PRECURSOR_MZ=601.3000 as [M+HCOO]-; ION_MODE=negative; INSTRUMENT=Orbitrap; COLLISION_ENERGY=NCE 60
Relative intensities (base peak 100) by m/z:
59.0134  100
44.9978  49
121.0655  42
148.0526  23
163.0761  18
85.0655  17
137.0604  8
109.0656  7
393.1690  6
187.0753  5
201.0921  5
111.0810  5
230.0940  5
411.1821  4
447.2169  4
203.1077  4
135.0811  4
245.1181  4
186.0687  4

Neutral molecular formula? C32H44O8
Class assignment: Cucurbitacins
SMILES: CC(=O)OC(C)(C)C=CC(=O)C(C)(O)C1C(O)CC2(C)C3CC=C4C(C=C(O)C(=O)C4(C)C)C3(C)C(=O)CC12C
Compound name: Cucurbitacin E
Which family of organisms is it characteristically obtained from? Cucurbitaceae
